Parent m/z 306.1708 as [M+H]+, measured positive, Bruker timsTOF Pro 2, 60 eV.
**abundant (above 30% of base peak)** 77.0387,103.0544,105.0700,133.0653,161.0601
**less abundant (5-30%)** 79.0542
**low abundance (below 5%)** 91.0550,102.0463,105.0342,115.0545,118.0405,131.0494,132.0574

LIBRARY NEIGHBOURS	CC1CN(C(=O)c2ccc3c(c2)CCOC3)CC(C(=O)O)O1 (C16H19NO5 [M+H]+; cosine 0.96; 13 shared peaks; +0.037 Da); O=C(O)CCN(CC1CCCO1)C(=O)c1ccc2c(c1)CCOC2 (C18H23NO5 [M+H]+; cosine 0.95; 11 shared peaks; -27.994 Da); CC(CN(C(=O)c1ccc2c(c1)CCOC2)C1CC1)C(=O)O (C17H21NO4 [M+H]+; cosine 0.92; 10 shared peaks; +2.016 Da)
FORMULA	C17H23NO4
SMILES	CCC(CC)(CNC(=O)c1ccc2c(c1)CCOC2)C(=O)O
NAME	2-{[(3,4-dihydro-1H-2-benzopyran-6-yl)formamido]methyl}-2-ethylbutanoic acid
